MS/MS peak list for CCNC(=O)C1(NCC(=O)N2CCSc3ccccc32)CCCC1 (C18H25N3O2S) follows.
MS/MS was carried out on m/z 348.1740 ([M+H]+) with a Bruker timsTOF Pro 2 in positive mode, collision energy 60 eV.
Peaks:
strong (>30%): 96.081 [C6H10N+] 84.081 [C5H10N+]
medium (5-30%): 67.054 [C5H7+] 124.022 [C6H6NS+] 68.049 [C4H6N+] 152.053 [C8H10NS+]
weak (<5%): 95.049 [C6H7O+] 140.108 [C8H14NO+] 164.053 [C9H10NS+] 65.038 [C5H5+] 80.049 [C5H6N+] 136.022 [C7H6NS+] 79.054 [C6H7+] 69.070 [C5H9+]
